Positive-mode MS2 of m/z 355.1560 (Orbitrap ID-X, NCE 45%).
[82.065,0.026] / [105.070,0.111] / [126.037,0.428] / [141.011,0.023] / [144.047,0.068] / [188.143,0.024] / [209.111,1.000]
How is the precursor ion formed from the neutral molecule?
[M+Na]+
Molecule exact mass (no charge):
332.1671
Formula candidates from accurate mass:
C16H26ClFN2O2 (+0.3 ppm), C17H24N4OS (-0.9 ppm), C12H24F4N4S (+3.0 ppm), C16H28O5S (+3.1 ppm); 18 CHNOPSFCl formulas within 5 ppm
Which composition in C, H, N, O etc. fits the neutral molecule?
C17H24N4OS
Please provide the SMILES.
CCc1nc(CN2CCCCC2c2nnc(C3CCC3)o2)cs1
